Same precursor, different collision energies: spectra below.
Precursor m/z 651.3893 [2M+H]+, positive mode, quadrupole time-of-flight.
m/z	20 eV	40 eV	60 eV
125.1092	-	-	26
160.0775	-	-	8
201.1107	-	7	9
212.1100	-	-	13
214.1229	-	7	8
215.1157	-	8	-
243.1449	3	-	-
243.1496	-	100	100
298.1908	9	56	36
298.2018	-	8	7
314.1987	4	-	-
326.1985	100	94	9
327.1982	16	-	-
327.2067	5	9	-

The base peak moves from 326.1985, C18H24N5O+, at the lowest energy to 243.1496, C15H19N2O+, at the highest.
FRAGMENTS	326.1985 C18H24N5O+; 243.1496 C15H19N2O+
FORMULA	C18H23N5O
SMILES	COc1ccc2[nH]cc(C3CCN(Cc4cnnn4C)CC3)c2c1
NAME	5-methoxy-3-{1-[(1-methyl-1H-1,2,3-triazol-5-yl)methyl]piperidin-4-yl}-1H-indole
